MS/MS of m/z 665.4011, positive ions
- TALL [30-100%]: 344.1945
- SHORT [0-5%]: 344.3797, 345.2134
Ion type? [2M+Na]+
Uncharged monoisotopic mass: 321.2052
Formula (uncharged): C17H27N3O3
Fragment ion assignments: 344.1945 C17H27N3NaO3+
Which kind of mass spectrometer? Bruker timsTOF Pro 2
CE: 20/40/60 eV combined
Collision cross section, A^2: 266.0
